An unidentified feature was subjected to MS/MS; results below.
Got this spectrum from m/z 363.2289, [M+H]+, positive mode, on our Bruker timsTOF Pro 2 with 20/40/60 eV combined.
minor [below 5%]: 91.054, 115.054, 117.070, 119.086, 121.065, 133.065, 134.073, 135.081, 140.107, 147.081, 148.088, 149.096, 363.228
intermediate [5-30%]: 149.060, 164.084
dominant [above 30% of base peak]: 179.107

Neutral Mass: 362.2206
Precursor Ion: C20H31N2O4+
Fragments: 179.107 C11H15O2+; 164.084 C10H12O2+; 149.060 C9H9O2+
Diagnostic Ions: 91.054 = benzyl/tropylium
Formula: C20H30N2O4
Rdbe: 7
Groups: amide; methoxy; tertiary amine; benzene ring; morpholine
Smiles: COc1cc(C)c(C(C)NC(=O)CN2CCOC3(CCC3)C2)cc1OC
